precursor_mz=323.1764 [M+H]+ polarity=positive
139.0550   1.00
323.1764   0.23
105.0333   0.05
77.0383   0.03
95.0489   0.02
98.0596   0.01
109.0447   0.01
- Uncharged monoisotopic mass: 322.1693
- Formula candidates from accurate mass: C17H23FN2O3 (-0.5 ppm), C18H27O3P (-2.0 ppm), C14H24F2N2O4 (-4.0 ppm), C10H20F2N8O2 (+4.3 ppm), C17H26ClF3 (+5.0 ppm); 15 CHNOPSFCl formulas within 5 ppm
- Assigned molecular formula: C17H23FN2O3
- Formula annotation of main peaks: 139.0550 C8H8FO+, 105.0333 C7H5O+
- Candidate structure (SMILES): COc1ccc(CN2CCOC(C(=O)N3CCCC3)C2)cc1F
- Instrument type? Orbitrap ID-X
- Collision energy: stepped or merged NCE 20/30/60
